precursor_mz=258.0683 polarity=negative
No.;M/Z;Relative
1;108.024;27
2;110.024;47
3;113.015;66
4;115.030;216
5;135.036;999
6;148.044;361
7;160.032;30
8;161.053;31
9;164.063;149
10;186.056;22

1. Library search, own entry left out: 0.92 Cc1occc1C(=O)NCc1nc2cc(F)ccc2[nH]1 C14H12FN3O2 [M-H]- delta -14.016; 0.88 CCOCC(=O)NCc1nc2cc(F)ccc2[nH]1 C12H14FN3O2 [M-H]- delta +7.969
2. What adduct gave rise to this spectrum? [M-H]-
3. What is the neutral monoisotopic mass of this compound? 259.0757
4. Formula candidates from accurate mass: C13H10FN3O2 (-0.5 ppm), C15H14ClNO (-3.1 ppm), C13H13N3OS (-9.1 ppm); 25 CHNOPSFCl formulas within 10 ppm
5. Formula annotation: C13H10FN3O2
6. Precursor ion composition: C13H9FN3O2-
7. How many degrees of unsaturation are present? 10
8. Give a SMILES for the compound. O=C(NCc1nc2cc(F)ccc2[nH]1)c1ccoc1
9. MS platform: Bruker timsTOF Pro 2
10. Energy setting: 60 eV
11. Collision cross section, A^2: 166.3
